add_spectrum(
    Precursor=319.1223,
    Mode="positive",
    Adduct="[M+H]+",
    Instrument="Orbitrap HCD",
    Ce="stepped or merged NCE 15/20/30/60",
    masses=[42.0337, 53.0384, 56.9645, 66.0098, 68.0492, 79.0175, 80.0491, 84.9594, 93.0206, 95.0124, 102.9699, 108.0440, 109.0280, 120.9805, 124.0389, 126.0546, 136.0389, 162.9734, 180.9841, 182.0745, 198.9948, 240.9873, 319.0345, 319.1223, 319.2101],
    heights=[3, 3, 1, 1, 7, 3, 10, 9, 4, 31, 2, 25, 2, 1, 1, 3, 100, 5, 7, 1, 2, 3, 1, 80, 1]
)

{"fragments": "136.0389 C7H6NO2+, 108.0440 C6H6NO+, 80.0491 C5H6N+, 68.0492 C4H6N+, 53.0384 C4H5+, 42.0337 C2H4N+", "formula": "C15H18N4O2S", "groups": "amide; methoxy; pyridine; piperazine; thiazole", "smiles": "COc1ccc(C(=O)N2CCN(c3nc(C)cs3)CC2)cn1"}
